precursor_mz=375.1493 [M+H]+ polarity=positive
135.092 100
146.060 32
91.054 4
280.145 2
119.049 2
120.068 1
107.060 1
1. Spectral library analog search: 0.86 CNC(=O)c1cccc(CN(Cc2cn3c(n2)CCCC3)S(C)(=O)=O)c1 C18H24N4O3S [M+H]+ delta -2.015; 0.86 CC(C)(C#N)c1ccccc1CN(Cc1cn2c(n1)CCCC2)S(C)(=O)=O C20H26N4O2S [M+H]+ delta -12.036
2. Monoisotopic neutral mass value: 374.1413
3. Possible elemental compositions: C17H30Cl2F2S (+1.8 ppm), C18H22N4O3S (+2.0 ppm), C10H26N6O5S2 (+3.8 ppm), C14H24F2O9 (+8.5 ppm); 102 CHNOPSFCl formulas within 10 ppm
4. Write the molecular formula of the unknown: C18H22N4O3S
5. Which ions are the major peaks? 146.060 C9H8NO+, 135.092 C8H11N2+, 91.054 C7H7+
6. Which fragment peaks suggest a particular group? 91.054 = benzyl/tropylium
7. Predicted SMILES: COc1ccc(CN(Cc2cn3c(n2)CCCC3)S(C)(=O)=O)cc1C#N
8. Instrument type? Bruker timsTOF Pro 2
9. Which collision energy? 40 eV
10. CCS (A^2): 179.8
